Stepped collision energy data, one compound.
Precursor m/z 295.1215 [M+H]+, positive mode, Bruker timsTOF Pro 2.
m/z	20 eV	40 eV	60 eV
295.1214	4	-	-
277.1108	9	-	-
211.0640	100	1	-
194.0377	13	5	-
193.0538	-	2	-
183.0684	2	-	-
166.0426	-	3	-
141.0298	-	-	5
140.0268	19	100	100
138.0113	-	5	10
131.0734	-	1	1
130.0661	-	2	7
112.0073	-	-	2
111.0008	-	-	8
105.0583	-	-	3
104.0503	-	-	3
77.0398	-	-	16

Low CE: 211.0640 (C10H12ClN2O+) most intense. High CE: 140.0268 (C7H7ClN+) most intense.
Q: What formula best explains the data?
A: C15H19ClN2O2
Q: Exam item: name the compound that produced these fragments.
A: N-[1-(2-chlorophenyl)-2-oxopyrrolidin-3-yl]pentanamide
Q: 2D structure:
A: CCCCC(=O)NC1CCN(c2ccccc2Cl)C1=O
